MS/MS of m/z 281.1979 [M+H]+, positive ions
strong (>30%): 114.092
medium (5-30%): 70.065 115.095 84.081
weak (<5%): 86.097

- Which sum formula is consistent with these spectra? C14H24N4O2
- Structure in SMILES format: C1COCCN1CCn1ccc(NC(=O)C(C)(C)C)n1
- MS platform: Bruker timsTOF Pro 2
- Energy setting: 40 eV
- CCS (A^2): 165.9
